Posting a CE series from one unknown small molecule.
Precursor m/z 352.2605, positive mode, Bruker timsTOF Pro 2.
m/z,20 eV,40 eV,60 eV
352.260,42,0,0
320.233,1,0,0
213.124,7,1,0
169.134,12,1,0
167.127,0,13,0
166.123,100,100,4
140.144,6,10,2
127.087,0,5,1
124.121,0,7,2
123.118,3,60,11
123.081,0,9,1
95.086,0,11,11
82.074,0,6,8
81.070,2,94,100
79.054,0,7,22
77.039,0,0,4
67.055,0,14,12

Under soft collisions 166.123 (C10H16NO+) leads; under hard collisions 81.070 (C6H9+) leads.
- What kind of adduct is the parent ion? [M+H]+
- Annotate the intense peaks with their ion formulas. 169.134 C9H17N2O+, 166.123 C10H16NO+, 140.144 C9H18N+, 123.118 C9H15+, 95.086 C7H11+, 81.070 C6H9+, 79.054 C6H7+, 67.055 C5H7+
- Formula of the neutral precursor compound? C19H33N3O3
- What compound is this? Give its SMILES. COCCC(=O)N1CCC(NC(=O)N2C(C)CC3CCCCC32)CC1
